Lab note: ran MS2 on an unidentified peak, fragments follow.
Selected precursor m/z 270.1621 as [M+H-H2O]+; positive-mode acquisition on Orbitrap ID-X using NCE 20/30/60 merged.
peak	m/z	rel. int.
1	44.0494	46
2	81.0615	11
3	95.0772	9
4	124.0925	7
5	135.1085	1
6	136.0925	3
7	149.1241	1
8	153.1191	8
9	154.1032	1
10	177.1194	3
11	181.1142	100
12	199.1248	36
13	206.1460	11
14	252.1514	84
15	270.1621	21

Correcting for [M+H-H2O]+, the parent compound comes out at 270.1621 + 17.0033 = 287.1654 Da.
Elemental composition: C11H22BN3O5, +0.5 ppm, RDBE 3.
Going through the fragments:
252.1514 C11H19BN3O3+, loss of water (H2O)
206.1460 C10H17BN3O+, loss of CH4O3
199.1248 C8H16BN2O3+, loss of C3H5NO
181.1142 C8H14BN2O2+, loss of C3H7NO2
44.0494 C2H6N+, loss of C9H15BN2O4
The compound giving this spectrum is Numidargistat, C11H22BN3O5, SMILES CC(N)C(=O)N1CC(CCCB(O)O)C(N)(C(=O)O)C1.
This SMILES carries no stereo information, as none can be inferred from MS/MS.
